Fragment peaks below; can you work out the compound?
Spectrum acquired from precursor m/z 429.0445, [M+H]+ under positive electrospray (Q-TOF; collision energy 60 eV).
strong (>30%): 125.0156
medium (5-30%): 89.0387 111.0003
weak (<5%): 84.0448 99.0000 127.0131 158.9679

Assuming [M+H]+, what neutral mass results? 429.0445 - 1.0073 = 428.0372 Da.
Entry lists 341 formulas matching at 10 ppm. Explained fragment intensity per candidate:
C10H9F5N10S2 -0.2 ppm, 100%
C15H13ClN4O9 +0.3 ppm, 100%
C18H18Cl2N2O4S +1.8 ppm, 100%
Tie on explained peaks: C18H18Cl2N2O4S vs C10H9F5N10S2. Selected C18H18Cl2N2O4S at +1.8 ppm, RDBE 10.
Peak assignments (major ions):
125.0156 C7H6Cl+, loss of C11H13ClN2O4S; chlorobenzyl
111.0003 C6H4Cl+, loss of C12H15ClN2O4S
89.0387 C7H5+, loss of C11H14Cl2N2O4S
84.0448 C4H6NO+, loss of C14H13Cl2NO3S
Candidate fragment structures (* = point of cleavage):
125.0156 *Cc1ccccc1Cl
89.0387 *Cc1ccccc1*
84.0448 *C1CN(*)CCO1
Structure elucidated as C(NC(=O)C1CN(S(=O)(=O)c2ccccc2Cl)CCO1)c1ccccc1Cl; its formula is C18H18Cl2N2O4S.
